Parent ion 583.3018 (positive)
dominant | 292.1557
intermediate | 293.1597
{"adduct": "[2M+H]+", "neutral_mass": "291.1471", "formula": "C16H21NO4", "fragments": "292.1557 C16H22NO4+", "name": "3-{3-[2-(oxan-2-yl)acetamido]phenyl}propanoic acid", "smiles": "O=C(O)CCc1cccc(NC(=O)CC2CCCCO2)c1", "instrument": "Bruker timsTOF Pro 2", "collision_energy": "20 eV", "ccs": "234.7"}
